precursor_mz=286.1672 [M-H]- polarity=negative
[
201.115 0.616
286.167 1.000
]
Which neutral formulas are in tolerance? C15H21N5O (-0.5 ppm), C15H29NS2 (+1.2 ppm), C7H23ClFN9 (-1.5 ppm), C10H21F4N5 (+4.1 ppm), C12H22FN5O2 (-4.4 ppm); 6 CHNOPSFCl formulas within 5 ppm. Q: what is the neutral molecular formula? C15H21N5O. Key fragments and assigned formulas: 201.115 C11H13N4-. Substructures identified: amide, tertiary amine, aniline nitrogen, benzene ring, piperazine, imidazole. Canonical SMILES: CN(C)CC(=O)N1CCN(c2cccc3[nH]cnc23)CC1. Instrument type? Orbitrap ID-X. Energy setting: 20% (normalized).
